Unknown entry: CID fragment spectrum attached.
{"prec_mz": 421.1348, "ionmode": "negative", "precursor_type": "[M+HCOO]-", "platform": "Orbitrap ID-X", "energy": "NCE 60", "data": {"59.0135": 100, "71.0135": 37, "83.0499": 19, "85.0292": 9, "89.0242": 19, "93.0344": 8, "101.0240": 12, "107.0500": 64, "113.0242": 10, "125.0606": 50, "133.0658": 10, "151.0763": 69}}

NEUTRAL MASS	376.1369
PRECURSOR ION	C17H25O12-
FRAGMENTS	151.0763 C9H11O2-, 125.0606 C7H9O2-, 107.0500 C7H7O-, 71.0135 C3H3O2-, 59.0135 C2H3O2-
DIAGNOSTIC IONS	113.0242 = hexuronic-acid or hexose ring fragment; 59.0135 = acetate or sugar cross-ring ion
FORMULA	C16H24O10
RDBE	5
CLASS	Terpene glycosides
NP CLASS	Terpenoids / Monoterpenoids / Iridoids monoterpenoids
GROUPS	carboxylic acid, alcohol, glycoside
SMILES	CC1(O)CCC2C(C(=O)O)=COC(OC3OC(CO)C(O)C(O)C3O)C21
NAME	Mussaenosidic acid
REPORTED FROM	Cistanche tubulosa, Cistanche phelypaea, among others
